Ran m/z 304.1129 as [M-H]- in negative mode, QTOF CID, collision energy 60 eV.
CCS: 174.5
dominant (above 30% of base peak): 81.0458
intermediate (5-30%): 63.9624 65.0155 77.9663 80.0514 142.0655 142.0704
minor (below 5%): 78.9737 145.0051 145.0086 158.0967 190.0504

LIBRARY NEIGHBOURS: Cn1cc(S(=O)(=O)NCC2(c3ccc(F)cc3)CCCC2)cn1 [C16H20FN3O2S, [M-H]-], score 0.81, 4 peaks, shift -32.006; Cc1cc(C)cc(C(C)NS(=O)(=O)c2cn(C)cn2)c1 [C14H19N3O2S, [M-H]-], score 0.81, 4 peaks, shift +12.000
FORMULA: C15H19N3O2S
FRAGMENTS: 81.0458 C4H5N2-, 77.9663 NO2S-, 65.0155 C3HN2-, 63.9624 O2S-
SMILES: c1nn(C)cc1S(=O)(=O)NC1CC(C)(C)c2ccccc21
